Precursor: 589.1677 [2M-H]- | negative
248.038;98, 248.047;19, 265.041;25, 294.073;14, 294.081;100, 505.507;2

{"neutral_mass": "295.0878", "formula": "C14H17NO4S", "smiles": "CCS(=O)c1ccccc1C(=O)NC1CC(C(=O)O)C1", "instrument": "Bruker timsTOF Pro 2", "collision_energy": "40 eV", "ccs": "233.3"}
